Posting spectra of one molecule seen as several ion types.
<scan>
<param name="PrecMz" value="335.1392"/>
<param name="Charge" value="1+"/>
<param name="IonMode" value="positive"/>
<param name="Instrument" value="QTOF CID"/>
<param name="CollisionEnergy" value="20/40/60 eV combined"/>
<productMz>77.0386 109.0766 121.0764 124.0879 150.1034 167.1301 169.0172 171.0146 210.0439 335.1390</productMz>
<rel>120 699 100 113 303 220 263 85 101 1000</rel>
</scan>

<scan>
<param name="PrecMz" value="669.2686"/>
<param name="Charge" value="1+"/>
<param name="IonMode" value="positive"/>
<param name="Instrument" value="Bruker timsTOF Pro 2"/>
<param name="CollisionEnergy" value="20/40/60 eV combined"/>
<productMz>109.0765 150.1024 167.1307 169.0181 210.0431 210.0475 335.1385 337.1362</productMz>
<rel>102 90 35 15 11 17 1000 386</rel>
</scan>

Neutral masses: 334.1319 from 335.1392 as [M+H]+, 334.1307 from 669.2686 as [2M+H]+.
{"formula": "C15H19ClN6O", "fragments": "from the [M+H]+ precursor, 169.0172 C7H6ClN2O+, 167.1301 C8H15N4+, 150.1034 C8H12N3+, 124.0879 C6H10N3+, 109.0766 C6H9N2+", "smiles": "Cn1cncc1C1CN(C(=O)c2[nH]nc(C3CC3)c2Cl)CC1N", "name": "rac-(3R,4S)-1-(4-chloro-3-cyclopropyl-1H-pyrazole-5-carbonyl)-4-(1-methyl-1H-imidazol-5-yl)pyrrolidin-3-amine"}
